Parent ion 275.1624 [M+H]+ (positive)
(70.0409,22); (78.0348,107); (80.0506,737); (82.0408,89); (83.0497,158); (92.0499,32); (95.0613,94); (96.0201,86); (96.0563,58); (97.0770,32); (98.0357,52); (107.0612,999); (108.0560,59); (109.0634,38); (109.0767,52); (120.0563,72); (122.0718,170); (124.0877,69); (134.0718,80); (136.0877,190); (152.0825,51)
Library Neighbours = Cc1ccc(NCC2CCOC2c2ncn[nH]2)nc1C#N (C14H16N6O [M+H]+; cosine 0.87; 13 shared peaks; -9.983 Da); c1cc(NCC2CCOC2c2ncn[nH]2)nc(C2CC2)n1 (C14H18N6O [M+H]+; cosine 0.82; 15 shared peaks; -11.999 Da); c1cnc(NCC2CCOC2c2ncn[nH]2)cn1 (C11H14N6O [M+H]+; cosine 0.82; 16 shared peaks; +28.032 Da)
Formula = C13H18N6O
Precursor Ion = C13H19N6O+
Rdbe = 8
Smiles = Cc1cnc(C)c(NCC2CCOC2c2ncn[nH]2)n1
Instrument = Bruker timsTOF Pro 2
Collision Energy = 60 eV
Ccs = 160.4
